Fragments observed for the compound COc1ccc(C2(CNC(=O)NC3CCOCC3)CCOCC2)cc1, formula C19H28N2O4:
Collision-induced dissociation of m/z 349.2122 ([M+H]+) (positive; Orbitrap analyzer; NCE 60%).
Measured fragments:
43.018[138](C2H3O+)  57.070[241](C4H9+)  67.054[494](C5H7+)  85.065[515](C5H9O+)  97.065[108](C6H9O+)  102.091[449](C5H12NO+)  121.065[999](C8H9O+)  135.044[83]  144.057[660](C10H8O+)  145.065[170](C10H9O+)  146.073[244](C10H10O+)  158.073[244](C11H10O+)  159.080[715](C11H11O+)  161.096[250](C11H13O+)  172.088[252](C12H12O+)  187.112[341](C13H15O+)
